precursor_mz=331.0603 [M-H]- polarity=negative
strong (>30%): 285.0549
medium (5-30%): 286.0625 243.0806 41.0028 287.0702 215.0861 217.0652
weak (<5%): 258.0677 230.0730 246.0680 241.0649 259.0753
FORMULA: C20H12O5
RDBE: 15
CLASS: 1-benzopyrans
NAME: fluorescein
SMILES: O=C1OC2(c3ccc(O)cc3Oc3cc(O)ccc32)c2ccccc21
INSTRUMENT: Orbitrap ID-X
COLLISION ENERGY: 60% (normalized)
